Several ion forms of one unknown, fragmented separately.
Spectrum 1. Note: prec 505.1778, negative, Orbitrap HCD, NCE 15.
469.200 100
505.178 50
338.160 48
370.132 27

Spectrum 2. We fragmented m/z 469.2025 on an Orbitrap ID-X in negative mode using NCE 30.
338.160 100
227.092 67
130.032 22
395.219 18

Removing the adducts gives 470.2084 from 505.1778 as [M+Cl]-; 470.2098 from 469.2025 as [M-H]-.
Question: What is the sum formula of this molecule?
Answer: C23H30N6O3S
Question: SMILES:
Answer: CCCn1c(=O)c2ccc(C(=O)NC3CCCC3)cc2n2c(SCC(=O)NC(C)C)nnc12
